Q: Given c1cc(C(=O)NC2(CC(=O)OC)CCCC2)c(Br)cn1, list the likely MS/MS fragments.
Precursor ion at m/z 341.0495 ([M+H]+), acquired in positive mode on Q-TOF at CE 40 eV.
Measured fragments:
- tall: 200.9665 [C6H6BrN2O+]; 157.9602 [C5H5BrN+]
- medium: 172.9714 [C5H6BrN2+]
- short: 79.0418 [C5H5N+]; 159.0925 [C10H11N2+]; 267.0135 [C11H12BrN2O+]; 78.0339 [C5H4N+]
CCS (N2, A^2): 172.5
